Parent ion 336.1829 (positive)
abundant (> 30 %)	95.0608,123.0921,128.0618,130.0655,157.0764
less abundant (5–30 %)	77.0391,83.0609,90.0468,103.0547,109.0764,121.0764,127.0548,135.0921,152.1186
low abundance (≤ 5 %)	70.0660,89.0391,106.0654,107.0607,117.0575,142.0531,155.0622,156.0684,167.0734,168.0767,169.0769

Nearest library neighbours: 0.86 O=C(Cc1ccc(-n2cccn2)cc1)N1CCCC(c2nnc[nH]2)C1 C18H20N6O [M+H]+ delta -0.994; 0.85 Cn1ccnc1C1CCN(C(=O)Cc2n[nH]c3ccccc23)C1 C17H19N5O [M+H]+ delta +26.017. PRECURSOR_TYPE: [M+H]+. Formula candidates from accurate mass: C11H23ClFN9 (+2.2 ppm), C19H21N5O (+3.0 ppm), C11H22F5N5O (+3.5 ppm), C16H27F2NO2S (+7.7 ppm), C13H26ClN5O3 (+9.6 ppm); 25 CHNOPSFCl formulas within 10 ppm. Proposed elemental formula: C19H21N5O. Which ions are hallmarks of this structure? 77.0391 = phenyl. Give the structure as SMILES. C(=O)(Cc1ccc(-n2cccn2)cc1)N1CCC(c2nccn2C)C1. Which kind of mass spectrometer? Bruker timsTOF Pro 2. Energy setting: 60 eV. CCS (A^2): 174.8.
